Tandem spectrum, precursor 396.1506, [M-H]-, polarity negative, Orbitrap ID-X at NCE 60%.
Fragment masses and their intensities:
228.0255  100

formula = C17H21F6N3O
precursor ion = C17H20F6N3O-
smiles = CN(C)C1CCCCC1NC(=O)Nc1cc(C(F)(F)F)cc(C(F)(F)F)c1
